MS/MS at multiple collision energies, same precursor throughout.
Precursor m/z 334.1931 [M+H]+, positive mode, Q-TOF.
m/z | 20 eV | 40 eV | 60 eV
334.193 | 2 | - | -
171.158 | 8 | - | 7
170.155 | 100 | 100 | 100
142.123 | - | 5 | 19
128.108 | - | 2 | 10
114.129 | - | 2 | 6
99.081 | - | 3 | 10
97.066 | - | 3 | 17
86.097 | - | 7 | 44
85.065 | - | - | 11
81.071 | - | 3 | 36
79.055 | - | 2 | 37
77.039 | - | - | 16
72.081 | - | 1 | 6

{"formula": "C18H24FN3O2", "smiles": "CCCN(Cc1nc(-c2ccccc2F)no1)CC1CCCCO1"}
